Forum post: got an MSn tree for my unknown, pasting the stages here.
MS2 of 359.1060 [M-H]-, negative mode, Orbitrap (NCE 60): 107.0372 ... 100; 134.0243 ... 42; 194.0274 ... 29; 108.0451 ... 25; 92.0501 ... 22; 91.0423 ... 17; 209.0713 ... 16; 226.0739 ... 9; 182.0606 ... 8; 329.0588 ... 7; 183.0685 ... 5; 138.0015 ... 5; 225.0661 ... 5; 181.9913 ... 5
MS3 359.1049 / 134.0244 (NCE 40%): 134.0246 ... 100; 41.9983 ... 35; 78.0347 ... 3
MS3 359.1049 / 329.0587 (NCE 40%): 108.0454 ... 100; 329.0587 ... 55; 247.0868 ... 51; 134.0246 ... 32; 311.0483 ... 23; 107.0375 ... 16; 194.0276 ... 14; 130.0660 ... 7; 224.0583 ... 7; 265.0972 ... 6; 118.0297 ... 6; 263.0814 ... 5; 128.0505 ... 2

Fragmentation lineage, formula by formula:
C18H19N2O4S-, minus C11H15NO2S gives C7H4NO2-
C18H19N2O4S-, minus C2H6 gives C16H13N2O4S-
1. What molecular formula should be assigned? C18H20N2O4S
2. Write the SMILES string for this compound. CCOc1ccccc1NC(=O)c1ccccc1NS(=O)(=O)C1CC1
